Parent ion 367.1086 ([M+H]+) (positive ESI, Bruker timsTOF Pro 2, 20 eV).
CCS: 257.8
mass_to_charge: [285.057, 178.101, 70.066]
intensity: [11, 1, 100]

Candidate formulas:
C17H20Cl2N4O (-0.3 ppm), C18H15ClN6O (+4.7 ppm), C16H19FN4OS2 (+7.9 ppm), C17H19FN2O4S (-9.9 ppm); 132 CHNOPSFCl formulas within 10 ppm
Write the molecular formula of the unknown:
C17H20Cl2N4O
Elucidated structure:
CC(NC(=O)N1CCCC1c1cnn(C)c1)c1ccc(Cl)cc1Cl
